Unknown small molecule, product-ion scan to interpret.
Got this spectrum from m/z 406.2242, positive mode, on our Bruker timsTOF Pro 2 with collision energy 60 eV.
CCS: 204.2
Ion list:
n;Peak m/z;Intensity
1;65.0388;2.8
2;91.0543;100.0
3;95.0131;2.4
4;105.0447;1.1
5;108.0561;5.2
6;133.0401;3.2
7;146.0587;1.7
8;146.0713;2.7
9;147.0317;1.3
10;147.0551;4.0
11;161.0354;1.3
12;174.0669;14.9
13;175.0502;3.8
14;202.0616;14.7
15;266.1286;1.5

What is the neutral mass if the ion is [M+H]+? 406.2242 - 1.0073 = 405.2169 Da.
Formula: C23H27N5O2, +1.1 ppm, RDBE 13 (one of 65 candidates at 10 ppm).
Working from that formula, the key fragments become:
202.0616 C10H8N3O2+, loss of C13H20N2
175.0502 C9H7N2O2+, loss of C14H21N3
174.0669 C9H8N3O+, loss of C14H20N2O
147.0551 C8H7N2O+, loss of C15H21N3O
91.0543 C7H7+, loss of C16H21N5O2; benzyl/tropylium
The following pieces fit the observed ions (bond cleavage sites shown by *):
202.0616 *C(=O)c1ccc(=O)n(-c2cnn(C)c2)c1
174.0669 *c1ccc(=O)n(-c2cnn(C)c2)c1
91.0543 *Cc1ccccc1
The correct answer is N-[(1-benzylpiperidin-2-yl)methyl]-1-(1-methyl-1H-pyrazol-4-yl)-6-oxo-1,6-dihydropyridine-3-carboxamide, C23H27N5O2, SMILES Cn1cc(-n2cc(C(=O)NCC3CCCCN3Cc3ccccc3)ccc2=O)cn1.
